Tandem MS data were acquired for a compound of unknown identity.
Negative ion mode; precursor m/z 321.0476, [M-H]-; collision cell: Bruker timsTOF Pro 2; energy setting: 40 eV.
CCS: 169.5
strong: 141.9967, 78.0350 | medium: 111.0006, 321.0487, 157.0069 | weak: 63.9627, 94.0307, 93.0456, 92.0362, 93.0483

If [M-H]- is correct, the neutral compound is 321.0476 + 1.0073 = 322.0549 Da.
Formula: C15H15ClN2O2S, +1.9 ppm, RDBE 9 (one of 96 candidates at 10 ppm).
Main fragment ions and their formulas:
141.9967 C5H4NO2S-, loss of C10H10ClN
111.0006 C6H4Cl-, loss of C9H10N2O2S
78.0350 C5H4N-, loss of C10H10ClNO2S
Our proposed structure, O=S(=O)(NC(c1ccc(Cl)cc1)C1CC1)c1cccnc1, matches the formula C15H15ClN2O2S.
